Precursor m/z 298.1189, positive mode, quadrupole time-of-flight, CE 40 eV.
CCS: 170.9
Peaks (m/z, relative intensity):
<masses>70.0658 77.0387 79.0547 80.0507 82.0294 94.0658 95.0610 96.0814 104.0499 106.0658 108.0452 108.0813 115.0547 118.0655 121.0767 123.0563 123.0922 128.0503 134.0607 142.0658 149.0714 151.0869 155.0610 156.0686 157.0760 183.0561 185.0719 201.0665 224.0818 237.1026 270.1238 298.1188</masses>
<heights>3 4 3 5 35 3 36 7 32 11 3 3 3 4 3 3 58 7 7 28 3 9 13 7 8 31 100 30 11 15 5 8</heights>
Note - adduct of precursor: [M+H]+. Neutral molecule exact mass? 297.1113. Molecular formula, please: C16H15N3O3. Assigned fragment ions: 237.1026 C15H13N2O+; 185.0719 C11H9N2O+; 183.0561 C11H7N2O+; 155.0610 C10H7N2+; 82.0294 C4H4NO+. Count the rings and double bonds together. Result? 11. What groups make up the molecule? carboxylic acid; amide; benzene ring; pyrrolidine; pyrimidine. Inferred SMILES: O=C(O)C1CCCN1C(=O)c1cnc(-c2ccccc2)nc1.
